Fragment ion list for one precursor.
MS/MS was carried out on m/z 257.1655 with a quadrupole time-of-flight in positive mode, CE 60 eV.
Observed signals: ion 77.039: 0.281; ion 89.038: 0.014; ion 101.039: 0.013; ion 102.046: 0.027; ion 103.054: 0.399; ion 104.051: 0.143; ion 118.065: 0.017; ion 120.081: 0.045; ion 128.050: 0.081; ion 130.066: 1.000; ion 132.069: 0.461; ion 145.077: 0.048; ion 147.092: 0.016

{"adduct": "[M+H]+", "fragments": "132.069 C8H8N2+; 130.066 C9H8N+; 77.039 C6H5+", "formula": "C16H20N2O", "rdbe": "8", "groups": "amide; benzene ring; indole", "name": "N-(2-methyl-1H-indol-3-yl)-3-(1-methylcyclopropyl)propanamide", "smiles": "Cc1[nH]c2ccccc2c1NC(=O)CCC1(C)CC1"}
